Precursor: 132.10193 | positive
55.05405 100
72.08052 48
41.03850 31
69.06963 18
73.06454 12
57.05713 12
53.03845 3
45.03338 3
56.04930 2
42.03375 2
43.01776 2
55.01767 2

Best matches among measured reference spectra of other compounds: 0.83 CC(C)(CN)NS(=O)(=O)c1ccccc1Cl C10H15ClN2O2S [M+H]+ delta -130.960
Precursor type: [M+H]+
Enter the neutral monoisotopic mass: 131.0946
Which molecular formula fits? C6H13NO2
Determine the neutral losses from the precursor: C2H4O2 (acetic acid) to 72.08052
Can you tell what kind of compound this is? Organic acids and derivatives > Carboxylic acids and derivatives > Amino acids, peptides, and analogues
Any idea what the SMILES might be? CC(C)C(N)CC(=O)O
Which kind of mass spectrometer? Orbitrap ID-X
CE: 60% (normalized)
